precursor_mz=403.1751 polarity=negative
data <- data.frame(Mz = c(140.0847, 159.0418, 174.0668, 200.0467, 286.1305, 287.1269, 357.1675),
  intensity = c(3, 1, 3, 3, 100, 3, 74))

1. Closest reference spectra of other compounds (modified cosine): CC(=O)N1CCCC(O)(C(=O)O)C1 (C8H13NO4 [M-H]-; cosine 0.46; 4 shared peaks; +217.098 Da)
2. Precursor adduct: [M+HCOO]-
3. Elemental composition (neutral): C17H22N6O3
4. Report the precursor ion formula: C18H23N6O5-
5. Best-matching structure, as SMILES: CCNC(=O)N1CCC(NC(=O)CCc2nc(-c3ccccn3)no2)C1
6. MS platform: Bruker timsTOF Pro 2
7. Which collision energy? 20/40/60 eV combined
8. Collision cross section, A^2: 194.7
